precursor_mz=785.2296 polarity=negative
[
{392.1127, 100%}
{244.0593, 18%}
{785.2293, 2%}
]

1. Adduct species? [2M-H]-
2. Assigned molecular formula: C20H18F3NO4
3. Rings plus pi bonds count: 11
4. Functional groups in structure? carboxylic acid, amide, benzene ring, trifluoromethyl
5. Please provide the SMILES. O=C(O)C(CNC(=O)C1CC1c1ccccc1OC(F)(F)F)c1ccccc1
6. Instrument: Bruker timsTOF Pro 2
7. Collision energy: 20 eV
8. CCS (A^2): 267.2
